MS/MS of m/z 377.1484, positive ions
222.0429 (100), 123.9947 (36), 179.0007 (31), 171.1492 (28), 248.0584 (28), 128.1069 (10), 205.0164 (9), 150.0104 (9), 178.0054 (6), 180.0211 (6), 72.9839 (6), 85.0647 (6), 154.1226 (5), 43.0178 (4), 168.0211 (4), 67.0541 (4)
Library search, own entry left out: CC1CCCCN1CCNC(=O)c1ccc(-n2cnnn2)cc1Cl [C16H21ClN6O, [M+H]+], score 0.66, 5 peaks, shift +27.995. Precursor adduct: [M+H]+. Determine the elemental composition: C17H21ClN6O2. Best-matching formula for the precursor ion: C17H22ClN6O2+. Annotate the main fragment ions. 178.0054 C9H5ClNO+, 171.1492 C9H19N2O+, 150.0104 C8H5ClN+, 128.1069 C7H14NO+, 123.9947 C6H3ClN+. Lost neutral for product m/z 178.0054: C8H17N5O. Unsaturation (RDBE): 10. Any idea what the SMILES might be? c1(C(=O)N2CCN(CC3CCCO3)CC2)cc(Cl)ccc1-n1cnnn1. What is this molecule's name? 1-[5-chloro-2-(1H-1,2,3,4-tetrazol-1-yl)benzoyl]-4-[(oxolan-2-yl)methyl]piperazine. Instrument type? Orbitrap ID-X, MSn scans merged into one pseudo-MS2. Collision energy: NCE 20/30/40/60 merged.
